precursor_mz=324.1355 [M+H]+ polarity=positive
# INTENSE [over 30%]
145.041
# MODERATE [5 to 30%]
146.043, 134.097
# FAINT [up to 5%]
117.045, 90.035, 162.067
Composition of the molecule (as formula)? C18H17N3O3. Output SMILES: n12ccccc1c(C(=O)NC(CC)(C(=O)O)c1ccccc1)cn2. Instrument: Bruker timsTOF Pro 2. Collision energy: 20/40 eV combined. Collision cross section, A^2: 174.4.
